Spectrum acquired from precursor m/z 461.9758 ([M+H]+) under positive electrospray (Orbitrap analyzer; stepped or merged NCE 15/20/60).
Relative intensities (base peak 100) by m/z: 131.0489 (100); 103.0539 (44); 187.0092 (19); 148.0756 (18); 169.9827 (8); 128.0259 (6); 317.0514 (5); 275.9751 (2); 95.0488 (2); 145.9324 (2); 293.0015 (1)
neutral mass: 460.9690
precursor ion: C18H16Cl4N3OS+
formula: C18H15Cl4N3OS
rdbe: 11
smiles: O=C(C=Cc1ccccc1)NC(NC(=S)Nc1ccc(Cl)cc1)C(Cl)(Cl)Cl
